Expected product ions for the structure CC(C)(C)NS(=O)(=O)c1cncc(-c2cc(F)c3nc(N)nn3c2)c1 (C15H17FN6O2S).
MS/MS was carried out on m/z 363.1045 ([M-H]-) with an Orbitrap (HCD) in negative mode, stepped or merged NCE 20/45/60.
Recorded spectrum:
M/Z	Rel. Int.	Ion
63.962	15	O2S-
136.044	4	C4H10NO2S-
227.061	3
228.069	12	C11H7FN5-
242.084	3
243.079	14
244.063	4
263.104	3
281.095	4
283.110	25
292.030	3
299.141	3
307.041	6
363.103	100	C15H16FN6O2S-
